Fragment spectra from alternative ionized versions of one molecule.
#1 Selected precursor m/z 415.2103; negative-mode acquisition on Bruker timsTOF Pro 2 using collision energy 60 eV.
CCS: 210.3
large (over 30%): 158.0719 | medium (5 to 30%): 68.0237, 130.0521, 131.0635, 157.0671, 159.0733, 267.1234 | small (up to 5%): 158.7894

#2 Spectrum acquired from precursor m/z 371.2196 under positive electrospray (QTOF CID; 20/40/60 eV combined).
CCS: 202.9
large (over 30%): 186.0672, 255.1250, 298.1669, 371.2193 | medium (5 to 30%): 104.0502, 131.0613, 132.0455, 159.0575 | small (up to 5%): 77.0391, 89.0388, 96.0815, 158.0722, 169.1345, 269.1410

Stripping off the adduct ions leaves 370.2121 from 415.2103 as [M+HCOO]-, 370.2123 from 371.2196 as [M+H]+.
Question: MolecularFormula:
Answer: C19H26N6O2
Question: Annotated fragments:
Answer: from the [M+HCOO]- precursor, 267.1234 C15H15N4O-; 158.0719 C9H8N3-; 157.0671 C11H9O-; 68.0237 C2H2N3-
Question: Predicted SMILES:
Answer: n1cnn(-c2ccc(C(=O)NC3CCN(CC(=O)N(C)C)CC3)cc2C)c1
